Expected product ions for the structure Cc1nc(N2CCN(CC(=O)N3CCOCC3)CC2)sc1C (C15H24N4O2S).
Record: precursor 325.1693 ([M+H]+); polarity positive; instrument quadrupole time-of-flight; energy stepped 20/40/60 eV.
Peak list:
+++ (30-100%) | 129.049 [C5H9N2S+], 155.065 [C7H11N2S+], 210.107 [C10H16N3S+], 325.170 [C15H25N4O2S+]
++ (5-30%) | 80.049 [C5H6N+], 82.065 [C5H8N+], 87.026, 141.049 [C6H9N2S+], 181.080 [C9H13N2S+]
+ (0-5%) | 100.076 [C5H10NO+], 128.054, 153.049 [C7H9N2S+], 167.065 [C8H11N2S+]
Collision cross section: 178.3
